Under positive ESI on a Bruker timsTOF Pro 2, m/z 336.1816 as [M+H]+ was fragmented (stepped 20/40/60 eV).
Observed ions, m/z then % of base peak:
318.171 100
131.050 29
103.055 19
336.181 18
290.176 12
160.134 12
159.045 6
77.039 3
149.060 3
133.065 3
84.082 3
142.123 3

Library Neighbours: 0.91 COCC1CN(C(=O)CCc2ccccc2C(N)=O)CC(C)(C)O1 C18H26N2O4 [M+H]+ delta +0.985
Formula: C18H25NO5
Fragments: 318.171 C18H24NO4+, 290.176 C17H24NO3+, 160.134 C8H18NO2+, 131.050 C9H7O+, 103.055 C8H7+
Groups: carboxylic acid; amide; methoxy; benzene ring; morpholine
Smiles: COCC1CN(C(=O)CCc2ccccc2C(=O)O)CC(C)(C)O1
